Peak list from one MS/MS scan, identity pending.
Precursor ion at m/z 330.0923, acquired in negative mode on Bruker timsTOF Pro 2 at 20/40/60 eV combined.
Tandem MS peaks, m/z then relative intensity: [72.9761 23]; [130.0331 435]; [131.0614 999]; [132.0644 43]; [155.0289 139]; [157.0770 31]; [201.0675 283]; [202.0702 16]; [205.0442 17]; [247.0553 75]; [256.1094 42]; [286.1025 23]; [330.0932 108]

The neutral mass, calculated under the [M-H]- assumption, is 330.0923 + 1.0073 = 331.0996 Da.
We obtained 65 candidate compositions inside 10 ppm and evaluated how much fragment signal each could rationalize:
C9H17N9OS2 -0.5 ppm, 97%
C16H17N3O3S +1.6 ppm, 98%
C13H18FN3O4S -1.9 ppm, 98%
C11H18ClN7OS +4.1 ppm, 98%
C10H18N7O2PS +4.7 ppm, 100%
Equally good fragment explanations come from C16H17N3O3S and C10H18N7O2PS. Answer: C16H17N3O3S, with +1.6 ppm error and RDBE 10.
Interpreting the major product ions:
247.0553 C12H11N2O2S-, loss of C4H5NO
201.0675 C11H9N2O2-, loss of C5H7NOS
157.0770 C10H9N2-, loss of C6H7NO3S
130.0331 C5H8NOS-, loss of C11H8N2O2
The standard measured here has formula C16H17N3O3S and structure C=CCNC(=O)CSc1nc(O)cc(=O)n1-c1ccccc1C.
